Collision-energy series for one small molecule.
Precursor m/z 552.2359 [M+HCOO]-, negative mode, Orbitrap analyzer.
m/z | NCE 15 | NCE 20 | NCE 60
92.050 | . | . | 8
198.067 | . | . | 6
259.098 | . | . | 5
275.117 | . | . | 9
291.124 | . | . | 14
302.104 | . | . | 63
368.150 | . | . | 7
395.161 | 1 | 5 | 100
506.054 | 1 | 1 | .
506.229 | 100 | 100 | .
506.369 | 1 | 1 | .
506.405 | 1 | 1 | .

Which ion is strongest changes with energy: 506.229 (C29H28N7O2-) at the low end, 395.161 (C23H19N6O-) at the high end.
formula: C29H29N7O2
name: JNK-IN-8
smiles: C(=CCN(C)C)C(=O)Nc1cccc(C(=O)Nc2ccc(Nc3nccc(-c4cccnc4)n3)c(C)c2)c1
